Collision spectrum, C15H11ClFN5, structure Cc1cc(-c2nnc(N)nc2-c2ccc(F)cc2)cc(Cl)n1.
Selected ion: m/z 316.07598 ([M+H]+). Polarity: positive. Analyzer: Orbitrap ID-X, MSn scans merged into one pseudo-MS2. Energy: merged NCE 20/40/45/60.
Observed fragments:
> [316.07611]=100
> [246.04822]=41
> [183.06055]=32
> [123.03525]=18
> [122.03999]=88
> [113.03963]=24
> [75.02288]=38
> [43.02910]=26
